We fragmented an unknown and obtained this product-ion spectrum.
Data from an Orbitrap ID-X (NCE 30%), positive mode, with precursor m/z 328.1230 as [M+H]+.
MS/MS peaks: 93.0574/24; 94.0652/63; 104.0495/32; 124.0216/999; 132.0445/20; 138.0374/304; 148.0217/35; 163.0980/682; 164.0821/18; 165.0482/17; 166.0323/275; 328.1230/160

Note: [M+H]+ assumed; M = 328.1230 - 1.0073 = 327.1157 Da.
Even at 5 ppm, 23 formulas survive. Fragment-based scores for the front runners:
C16H17N5OS +1.0 ppm, 100%
C13H18FN5O2S -2.4 ppm, 100%
C14H22N3O2PS -4.0 ppm, 72%
C15H22ClN3OS -4.5 ppm, 72%
Tie-break: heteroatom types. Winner C16H17N5OS (+1.0 ppm, RDBE 11); runner-up C13H18FN5O2S needs more element kinds.
What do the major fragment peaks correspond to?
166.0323 C8H8NOS+, loss of C8H10N4
163.0980 C8H11N4+, loss of C8H7NOS
148.0217 C8H6NS+, loss of C8H12N4O
138.0374 C7H8NS+, loss of C9H10N4O
94.0652 C6H8N+, loss of C10H10N4OS
Which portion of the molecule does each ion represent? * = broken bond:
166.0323 *SCC(=O)Nc1ccccc1
163.0980 *c1ccc2nnc(C(C)C)n2n1
94.0652 *Nc1ccccc1
Identified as CC(C)c1nnc2ccc(SCC(=O)Nc3ccccc3)nn12 (molecular formula C16H17N5OS).
